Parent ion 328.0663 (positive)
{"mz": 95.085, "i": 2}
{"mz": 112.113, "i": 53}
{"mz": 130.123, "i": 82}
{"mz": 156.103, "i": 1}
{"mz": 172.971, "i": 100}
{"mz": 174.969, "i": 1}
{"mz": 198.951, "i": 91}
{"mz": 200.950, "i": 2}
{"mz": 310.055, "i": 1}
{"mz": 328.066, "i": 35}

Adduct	[M+H]+
Formula	C13H18BrN3O2
Precursor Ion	C13H19BrN3O2+
Fragments	198.951 C6H4BrN2O+, 172.971 C5H6BrN2+, 130.123 C7H16NO+, 112.113 C7H14N+
Groups	alcohol; urea; pyridine; aryl bromide
Name	1-(3-bromopyridin-4-yl)-3-cyclopropyl-3-(2-hydroxy-2-methylpropyl)urea
Smiles	CC(C)(O)CN(C(=O)Nc1ccncc1Br)C1CC1
Instrument	Bruker timsTOF Pro 2
Collision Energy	20 eV
Ccs	166.9
